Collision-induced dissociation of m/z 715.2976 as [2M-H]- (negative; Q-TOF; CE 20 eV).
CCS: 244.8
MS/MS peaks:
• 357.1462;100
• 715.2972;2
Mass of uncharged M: 358.1529. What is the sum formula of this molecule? C19H22N2O5. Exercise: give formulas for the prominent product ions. 357.1462 C19H21N2O5-.
